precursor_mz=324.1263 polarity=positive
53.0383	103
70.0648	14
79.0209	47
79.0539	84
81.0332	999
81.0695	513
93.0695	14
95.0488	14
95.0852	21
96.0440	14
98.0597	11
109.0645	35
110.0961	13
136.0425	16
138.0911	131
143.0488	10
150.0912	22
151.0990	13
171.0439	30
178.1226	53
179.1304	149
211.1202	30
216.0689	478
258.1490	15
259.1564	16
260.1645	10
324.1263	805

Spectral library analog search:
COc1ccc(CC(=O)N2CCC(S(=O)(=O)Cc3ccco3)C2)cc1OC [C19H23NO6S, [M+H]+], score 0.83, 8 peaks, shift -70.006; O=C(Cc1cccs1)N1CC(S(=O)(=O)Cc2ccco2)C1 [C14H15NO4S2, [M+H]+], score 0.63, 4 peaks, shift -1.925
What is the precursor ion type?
[M+H]+
Give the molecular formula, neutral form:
C16H21NO4S
MS2 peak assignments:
216.0689 C9H14NO3S+; 179.1304 C11H17NO+; 138.0911 C8H12NO+; 81.0695 C6H9+; 81.0332 C5H5O+
Write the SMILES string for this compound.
O=C(C1CC=CCC1)N1CCC(S(=O)(=O)Cc2ccco2)C1
Instrument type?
Orbitrap ID-X
CE:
merged NCE 20/30/60
